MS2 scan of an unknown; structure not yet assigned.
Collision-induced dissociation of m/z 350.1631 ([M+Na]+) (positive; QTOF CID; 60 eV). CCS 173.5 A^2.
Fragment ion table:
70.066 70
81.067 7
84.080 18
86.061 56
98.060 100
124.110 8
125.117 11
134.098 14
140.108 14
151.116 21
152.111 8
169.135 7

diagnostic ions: 84.080 = tetrahydropyridinium (piperidine type)
formula: C19H22FN3O
rdbe: 10
groups: amide; benzene ring; piperidine; pyrazole; aryl fluoride
smiles: Cc1cc(C2CCN(C(=O)C3CCc4cc(F)ccc43)CC2)[nH]n1
name: 1-(5-fluoro-2,3-dihydro-1H-indene-1-carbonyl)-4-(3-methyl-1H-pyrazol-5-yl)piperidine
